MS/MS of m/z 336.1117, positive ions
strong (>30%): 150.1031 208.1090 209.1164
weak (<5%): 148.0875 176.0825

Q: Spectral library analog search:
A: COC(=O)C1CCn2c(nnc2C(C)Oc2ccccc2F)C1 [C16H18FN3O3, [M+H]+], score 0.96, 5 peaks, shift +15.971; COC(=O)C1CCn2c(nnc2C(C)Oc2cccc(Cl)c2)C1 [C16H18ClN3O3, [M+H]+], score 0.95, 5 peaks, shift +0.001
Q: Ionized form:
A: [M+H]+
Q: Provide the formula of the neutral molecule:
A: C16H18ClN3O3
Q: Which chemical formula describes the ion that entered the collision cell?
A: C16H19ClN3O3+
Q: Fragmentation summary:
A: 150.1031 C8H12N3+; 148.0875 C8H10N3+
Q: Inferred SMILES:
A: O(C)C(=O)C1CCc2nnc(C(C)Oc3cccc(Cl)c3)n2C1
Q: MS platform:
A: Bruker timsTOF Pro 2
Q: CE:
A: 40 eV
Q: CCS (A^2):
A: 177.3
